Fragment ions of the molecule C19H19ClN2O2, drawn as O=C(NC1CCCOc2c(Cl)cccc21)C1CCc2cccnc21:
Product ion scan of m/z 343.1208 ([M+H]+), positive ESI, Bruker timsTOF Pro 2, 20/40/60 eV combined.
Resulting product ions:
TALL (above 30% of base peak): 181.042, 146.072, 163.087, 118.066, 343.121, 145.066 | MEDIUM (5-30%): 125.016, 117.068, 131.050, 141.011, 115.055, 91.055
Ion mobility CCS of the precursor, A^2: 181.3
